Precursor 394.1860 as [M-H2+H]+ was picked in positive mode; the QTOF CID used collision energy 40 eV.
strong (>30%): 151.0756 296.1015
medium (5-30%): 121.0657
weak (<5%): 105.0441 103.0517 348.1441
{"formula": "C21H25N5O3", "smiles": "COc1ccc(Cn2ncc3cc(C(=O)N(C)C4CCNC4)cnc32)c(OC)c1", "name": "1-[(2,4-dimethoxyphenyl)methyl]-N-methyl-N-(pyrrolidin-3-yl)-1H-pyrazolo[3,4-b]pyridine-5-carboxamide"}
